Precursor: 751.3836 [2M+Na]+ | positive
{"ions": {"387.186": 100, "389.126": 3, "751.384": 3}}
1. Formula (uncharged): C20H26F2N2O2
2. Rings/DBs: 8
3. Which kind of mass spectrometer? Bruker timsTOF Pro 2
4. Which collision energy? 20/40/60 eV combined
5. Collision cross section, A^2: 253.9
